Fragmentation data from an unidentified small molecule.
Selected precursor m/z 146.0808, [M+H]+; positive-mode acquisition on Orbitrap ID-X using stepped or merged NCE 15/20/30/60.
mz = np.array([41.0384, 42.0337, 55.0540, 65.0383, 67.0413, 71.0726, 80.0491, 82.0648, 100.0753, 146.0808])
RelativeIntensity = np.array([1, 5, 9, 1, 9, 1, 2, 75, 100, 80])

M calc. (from [M+H]+): 146.0808 - 1.0073 = 145.0735 Da
The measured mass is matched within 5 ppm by C6H11NO3 alone (-2.5 ppm, RDBE 2).
Fragment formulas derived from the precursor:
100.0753 C5H10NO+, loss of formic acid (or H2O + CO) (CH2O2)
82.0648 C5H8N+, loss of CH4O3
67.0413 C4H5N+, loss of C2H7O3
55.0540 C4H7+, loss of C2H5NO3
42.0337 C2H4N+, loss of C4H8O3
It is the C6H11NO3 compound drawn as CC1(C(=O)O)CC(O)CN1.
